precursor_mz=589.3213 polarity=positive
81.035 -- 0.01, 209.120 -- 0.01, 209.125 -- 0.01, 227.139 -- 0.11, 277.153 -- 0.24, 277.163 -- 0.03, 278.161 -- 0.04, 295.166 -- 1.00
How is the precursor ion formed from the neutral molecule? [2M+H]+
Composition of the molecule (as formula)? C15H22N2O4
Peak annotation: 295.166 C15H23N2O4+; 277.153 C15H21N2O3+; 227.139 C11H19N2O3+
Structure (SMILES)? CC(O)(CC)CNC(=O)C1CC(=O)N(Cc2ccco2)C1
Which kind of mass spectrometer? Bruker timsTOF Pro 2
Which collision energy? 20 eV
Collision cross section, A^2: 237.8
